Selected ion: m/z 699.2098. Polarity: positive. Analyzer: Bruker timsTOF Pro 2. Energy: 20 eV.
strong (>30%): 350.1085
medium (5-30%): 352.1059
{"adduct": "[2M+H]+", "formula": "C15H16FN5O2S"}
